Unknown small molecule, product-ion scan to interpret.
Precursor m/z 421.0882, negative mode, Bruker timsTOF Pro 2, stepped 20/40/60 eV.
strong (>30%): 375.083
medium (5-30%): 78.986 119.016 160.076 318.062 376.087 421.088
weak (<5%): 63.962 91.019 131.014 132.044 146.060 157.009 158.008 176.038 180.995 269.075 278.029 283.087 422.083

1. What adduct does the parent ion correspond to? [M+HCOO]-
2. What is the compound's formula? C15H18F2N2O5S
3. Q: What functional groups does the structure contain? amide, sulfone, tertiary amine, benzene ring
4. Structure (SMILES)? CNC(=O)CC1CS(=O)(=O)CCN1Cc1cccc2c1OC(F)(F)O2
5. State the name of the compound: 2-{4-[(2,2-difluoro-1,3-dioxaindan-4-yl)methyl]-1,1-dioxo-1lambda6-thiomorpholin-3-yl}-N-methylacetamide
